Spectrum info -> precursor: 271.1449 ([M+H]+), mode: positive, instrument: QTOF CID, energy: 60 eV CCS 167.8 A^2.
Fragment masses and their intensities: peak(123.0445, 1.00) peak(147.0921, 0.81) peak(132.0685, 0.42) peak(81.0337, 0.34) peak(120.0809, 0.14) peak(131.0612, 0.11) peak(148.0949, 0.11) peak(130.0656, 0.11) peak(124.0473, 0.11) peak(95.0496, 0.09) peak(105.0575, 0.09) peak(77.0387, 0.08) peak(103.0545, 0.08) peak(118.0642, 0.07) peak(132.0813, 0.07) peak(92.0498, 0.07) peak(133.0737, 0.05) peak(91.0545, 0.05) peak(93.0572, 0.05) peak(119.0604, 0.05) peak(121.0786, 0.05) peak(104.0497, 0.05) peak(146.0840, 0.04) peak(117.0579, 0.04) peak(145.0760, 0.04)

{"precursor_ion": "C16H19N2O2+", "fragments": "147.0921 C9H11N2+, 132.0685 C8H8N2+, 131.0612 C8H7N2+, 130.0656 C9H8N+, 123.0445 C7H7O2+, 120.0809 C8H10N+, 95.0496 C6H7O+, 81.0337 C5H5O+", "diagnostic_ions": "77.0387 = phenyl", "formula": "C16H18N2O2", "rdbe": "9", "groups": "amide; aniline nitrogen; benzene ring; furan", "smiles": "Cc1cc(C(=O)Nc2ccc3c(c2)CCCN3)c(C)o1", "name": "2,5-dimethyl-N-(1,2,3,4-tetrahydroquinolin-6-yl)furan-3-carboxamide"}
